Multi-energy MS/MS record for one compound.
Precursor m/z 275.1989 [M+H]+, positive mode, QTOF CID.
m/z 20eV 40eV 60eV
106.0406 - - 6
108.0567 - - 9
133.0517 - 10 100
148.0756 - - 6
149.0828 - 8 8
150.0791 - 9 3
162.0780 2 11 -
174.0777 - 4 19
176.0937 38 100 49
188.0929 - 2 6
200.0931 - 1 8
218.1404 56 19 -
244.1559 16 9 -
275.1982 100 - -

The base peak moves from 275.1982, C14H23N6+, at the lowest energy to 133.0517, C6H5N4+, at the highest.
Q: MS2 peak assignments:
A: 244.1559 C13H18N5+; 218.1404 C11H16N5+; 176.0937 C8H10N5+; 174.0777 C8H8N5+; 162.0780 C7H8N5+; 133.0517 C6H5N4+
Q: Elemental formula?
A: C14H22N6
Q: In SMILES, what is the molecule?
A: CC(C)C1CN(C)CCN1c1ncnc2c1cnn2C
